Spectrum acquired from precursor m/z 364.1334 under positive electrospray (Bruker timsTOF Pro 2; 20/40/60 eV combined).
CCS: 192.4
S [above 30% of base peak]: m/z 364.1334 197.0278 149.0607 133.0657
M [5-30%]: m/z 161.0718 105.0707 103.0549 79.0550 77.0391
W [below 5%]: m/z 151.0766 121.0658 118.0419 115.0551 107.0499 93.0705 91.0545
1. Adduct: [M+H]+
2. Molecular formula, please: C17H21N3O4S
3. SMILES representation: CC1Cc2cc(S(=O)(=O)Nc3nnc(C4CCCCC4)o3)ccc2O1
4. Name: N-(5-cyclohexyl-1,3,4-oxadiazol-2-yl)-2-methyl-2,3-dihydro-1-benzofuran-5-sulfonamide
